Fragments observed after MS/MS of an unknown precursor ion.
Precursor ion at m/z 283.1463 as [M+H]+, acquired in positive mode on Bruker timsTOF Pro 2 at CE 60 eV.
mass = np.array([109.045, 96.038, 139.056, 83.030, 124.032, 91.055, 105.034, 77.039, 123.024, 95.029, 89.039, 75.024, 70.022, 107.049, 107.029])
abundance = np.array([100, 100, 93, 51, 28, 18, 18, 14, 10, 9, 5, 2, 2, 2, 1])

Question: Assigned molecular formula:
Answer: C14H19FN2O3
Question: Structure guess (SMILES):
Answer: COc1cccc(CN2CCOC(C)C2C(N)=O)c1F
